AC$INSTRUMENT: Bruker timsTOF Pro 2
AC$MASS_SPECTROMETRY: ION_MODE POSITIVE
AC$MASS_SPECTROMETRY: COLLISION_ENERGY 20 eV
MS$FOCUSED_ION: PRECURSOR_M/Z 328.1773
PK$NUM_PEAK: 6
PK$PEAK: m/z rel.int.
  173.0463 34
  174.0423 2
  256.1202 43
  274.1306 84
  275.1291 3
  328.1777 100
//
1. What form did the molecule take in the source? [M+H]+
2. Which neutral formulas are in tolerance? C17H21N5O2 (+1.5 ppm), C12H22ClN9 (+4.1 ppm), C13H27ClFN3O3 (-7.6 ppm), C10H26FN7S2 (+7.7 ppm); 30 CHNOPSFCl formulas within 10 ppm
3. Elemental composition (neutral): C17H21N5O2
4. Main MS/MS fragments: 274.1306 C13H16N5O2+, 256.1202 C13H14N5O+, 173.0463 C8H5N4O+
5. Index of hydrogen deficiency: 10
6. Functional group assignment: amide; pyridine; piperidine
7. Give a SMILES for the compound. O=C(c1ccc(-n2cncn2)nc1)N1CCC(OCC2CC2)CC1
